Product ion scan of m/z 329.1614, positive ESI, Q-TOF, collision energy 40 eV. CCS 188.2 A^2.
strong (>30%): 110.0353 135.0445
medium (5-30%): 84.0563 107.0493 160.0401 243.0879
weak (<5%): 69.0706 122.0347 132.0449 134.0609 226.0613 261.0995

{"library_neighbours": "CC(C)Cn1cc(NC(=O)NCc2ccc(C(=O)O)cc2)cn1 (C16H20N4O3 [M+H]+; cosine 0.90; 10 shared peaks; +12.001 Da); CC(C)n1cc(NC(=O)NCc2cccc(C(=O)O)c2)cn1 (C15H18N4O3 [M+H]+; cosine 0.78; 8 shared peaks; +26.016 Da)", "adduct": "[M+H]+", "formula": "C17H20N4O3", "smiles": "CC(C1CC1)n1cc(NC(=O)NCc2ccc(C(=O)O)cc2)cn1"}
